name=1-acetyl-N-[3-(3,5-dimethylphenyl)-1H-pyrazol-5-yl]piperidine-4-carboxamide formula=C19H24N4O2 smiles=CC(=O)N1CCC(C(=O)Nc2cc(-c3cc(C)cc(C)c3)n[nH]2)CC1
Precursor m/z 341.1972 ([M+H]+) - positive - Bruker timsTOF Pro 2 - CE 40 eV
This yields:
strong (>30%): 188.119 112.076 84.081
medium (5-30%): 264.150 238.134 126.092
weak (<5%): 171.092 146.097 94.065
Ion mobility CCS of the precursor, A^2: 188.8
